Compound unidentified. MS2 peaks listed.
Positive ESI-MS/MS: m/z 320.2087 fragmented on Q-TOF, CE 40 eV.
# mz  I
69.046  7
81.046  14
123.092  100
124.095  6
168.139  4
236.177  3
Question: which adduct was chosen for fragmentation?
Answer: [M+H]+
Question: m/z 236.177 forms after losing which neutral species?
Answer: C3H4N2O
Question: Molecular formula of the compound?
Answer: C16H25N5O2
Question: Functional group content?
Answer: secondary amine; pyrazole
Question: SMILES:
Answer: c1ccnn1CCC(C)NC(c1nc(C)no1)C1CCOCC1
Question: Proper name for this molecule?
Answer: [(3-methyl-1,2,4-oxadiazol-5-yl)(oxan-4-yl)methyl][4-(1H-pyrazol-1-yl)butan-2-yl]amine
